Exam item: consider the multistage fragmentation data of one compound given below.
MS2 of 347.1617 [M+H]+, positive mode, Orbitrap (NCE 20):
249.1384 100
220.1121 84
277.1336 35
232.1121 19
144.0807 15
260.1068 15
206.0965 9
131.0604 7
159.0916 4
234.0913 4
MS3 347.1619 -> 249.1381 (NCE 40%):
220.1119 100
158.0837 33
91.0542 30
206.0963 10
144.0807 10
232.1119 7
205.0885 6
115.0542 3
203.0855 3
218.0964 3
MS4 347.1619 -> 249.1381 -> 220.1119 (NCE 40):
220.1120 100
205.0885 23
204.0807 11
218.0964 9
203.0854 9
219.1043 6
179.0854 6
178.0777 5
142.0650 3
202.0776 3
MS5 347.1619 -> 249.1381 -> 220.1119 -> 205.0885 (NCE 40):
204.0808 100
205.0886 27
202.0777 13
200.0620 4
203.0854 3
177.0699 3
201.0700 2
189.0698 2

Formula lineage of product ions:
C19H19N6O+ -(C2H2N4O)-> C17H17N2+ -(CH3N)-> C16H14N+ -(CH3)-> C15H11N+
What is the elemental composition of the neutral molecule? C19H18N6O
Elucidated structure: O=C(NCCc1c[nH]c2ccccc12)C(c1ccccc1)n1cnnn1
Compound: EiM08-18158
